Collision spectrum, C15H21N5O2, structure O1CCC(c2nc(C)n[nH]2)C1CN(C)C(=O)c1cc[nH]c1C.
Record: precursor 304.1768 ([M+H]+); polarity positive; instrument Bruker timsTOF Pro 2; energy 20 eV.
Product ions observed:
108.045, 16 (C6H6NO+)
166.098, 16 (C8H12N3O+)
197.140, 100 (C9H17N4O+)
304.178, 20 (C15H22N5O2+)
